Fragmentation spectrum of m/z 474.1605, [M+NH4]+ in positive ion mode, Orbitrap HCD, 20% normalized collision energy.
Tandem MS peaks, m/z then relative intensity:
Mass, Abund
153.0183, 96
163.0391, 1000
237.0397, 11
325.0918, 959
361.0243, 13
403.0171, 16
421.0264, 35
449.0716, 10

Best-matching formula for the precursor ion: C20H28NO12+. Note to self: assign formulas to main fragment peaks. 325.0918 C15H17O8+; 163.0391 C9H7O3+; 153.0183 C7H5O4+. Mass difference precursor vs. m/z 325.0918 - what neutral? C5H11NO4. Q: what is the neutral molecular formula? C20H24O12. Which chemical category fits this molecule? Coumarins and derivatives / Coumarin glycosides. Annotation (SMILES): c1(OC2OC(COC3OCC(O)(CO)C3O)C(O)C(O)C2O)ccc2ccc(=O)oc2c1. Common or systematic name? apiosylskimmin.
